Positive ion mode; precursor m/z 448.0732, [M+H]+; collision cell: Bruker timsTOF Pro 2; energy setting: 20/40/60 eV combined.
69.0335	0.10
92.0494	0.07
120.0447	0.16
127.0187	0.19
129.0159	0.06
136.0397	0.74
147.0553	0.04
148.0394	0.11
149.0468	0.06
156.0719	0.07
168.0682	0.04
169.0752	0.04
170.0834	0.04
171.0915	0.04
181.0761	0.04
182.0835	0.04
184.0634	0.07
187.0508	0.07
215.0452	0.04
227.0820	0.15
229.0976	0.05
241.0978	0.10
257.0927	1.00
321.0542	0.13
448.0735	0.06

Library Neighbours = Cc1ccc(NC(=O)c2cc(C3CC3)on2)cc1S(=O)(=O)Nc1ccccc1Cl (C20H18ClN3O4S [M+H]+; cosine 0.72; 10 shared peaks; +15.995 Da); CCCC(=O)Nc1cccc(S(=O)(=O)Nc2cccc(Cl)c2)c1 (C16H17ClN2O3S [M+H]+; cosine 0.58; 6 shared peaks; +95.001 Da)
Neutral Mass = 447.0656
Formula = C20H18ClN3O5S
Precursor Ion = C20H19ClN3O5S+
Smiles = COc1ccc(NC(=O)c2cc(C3CC3)on2)cc1S(=O)(=O)Nc1ccccc1Cl
